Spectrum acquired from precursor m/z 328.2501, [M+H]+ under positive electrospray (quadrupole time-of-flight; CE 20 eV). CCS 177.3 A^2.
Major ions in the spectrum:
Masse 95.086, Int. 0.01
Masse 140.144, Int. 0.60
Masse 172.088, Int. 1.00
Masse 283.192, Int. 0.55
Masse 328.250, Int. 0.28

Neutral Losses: C2H7N (dimethylamine or ethylamine) to 283.192
Formula: C19H29N5
Smiles: CN(C)C1(CNCc2cn(C)nc2-c2ccncc2)CCCCC1
